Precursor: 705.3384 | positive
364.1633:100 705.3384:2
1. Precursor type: [2M+Na]+
2. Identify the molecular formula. C19H23N3O3
3. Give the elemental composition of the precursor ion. C38H46N6NaO6+
4. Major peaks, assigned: 364.1633 C19H23N3NaO3+
5. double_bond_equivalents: 10
6. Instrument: Bruker timsTOF Pro 2
7. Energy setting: 20 eV
8. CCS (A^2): 274.4
